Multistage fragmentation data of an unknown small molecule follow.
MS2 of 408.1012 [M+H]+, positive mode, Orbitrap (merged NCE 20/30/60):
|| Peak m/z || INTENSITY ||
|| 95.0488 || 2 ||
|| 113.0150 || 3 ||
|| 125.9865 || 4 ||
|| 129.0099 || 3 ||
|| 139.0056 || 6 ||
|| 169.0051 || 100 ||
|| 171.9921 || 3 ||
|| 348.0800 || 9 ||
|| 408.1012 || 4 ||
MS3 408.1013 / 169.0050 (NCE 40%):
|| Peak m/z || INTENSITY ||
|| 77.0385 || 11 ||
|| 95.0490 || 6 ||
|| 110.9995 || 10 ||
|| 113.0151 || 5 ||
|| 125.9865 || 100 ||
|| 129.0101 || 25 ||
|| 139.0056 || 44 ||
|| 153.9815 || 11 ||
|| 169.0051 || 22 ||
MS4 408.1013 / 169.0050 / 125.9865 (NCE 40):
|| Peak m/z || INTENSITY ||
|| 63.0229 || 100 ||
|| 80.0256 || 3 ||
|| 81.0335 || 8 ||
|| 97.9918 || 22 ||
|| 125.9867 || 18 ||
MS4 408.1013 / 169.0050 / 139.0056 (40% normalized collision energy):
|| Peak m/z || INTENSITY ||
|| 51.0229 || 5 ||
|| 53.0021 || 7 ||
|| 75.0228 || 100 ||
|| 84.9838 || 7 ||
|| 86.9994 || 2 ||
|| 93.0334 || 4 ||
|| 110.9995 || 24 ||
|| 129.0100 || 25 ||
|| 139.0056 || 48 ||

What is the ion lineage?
C20H20ClFNO5+, minus C12H14FNO3 gives C8H6ClO2+, minus C2H3O gives C6H3ClO+
Suggest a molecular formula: C20H19ClFNO5
Translate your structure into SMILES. COC(=O)C1CC(Oc2ccccc2F)CN1C(=O)c1cc(Cl)ccc1OC
